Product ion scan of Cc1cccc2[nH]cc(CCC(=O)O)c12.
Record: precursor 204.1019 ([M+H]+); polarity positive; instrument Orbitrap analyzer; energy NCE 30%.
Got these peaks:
55.0176 44
144.0805 100
186.0912 11
